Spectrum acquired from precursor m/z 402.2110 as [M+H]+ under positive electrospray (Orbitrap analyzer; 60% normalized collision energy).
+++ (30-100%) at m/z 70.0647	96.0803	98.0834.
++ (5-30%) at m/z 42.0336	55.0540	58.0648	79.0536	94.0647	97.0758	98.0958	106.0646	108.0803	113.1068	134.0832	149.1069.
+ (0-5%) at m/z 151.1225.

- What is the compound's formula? C18H26F3N5O2
- Inferred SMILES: CN1CCN(CC#CCOC2CCN(Cc3nnc(C(F)(F)F)o3)CC2)CC1
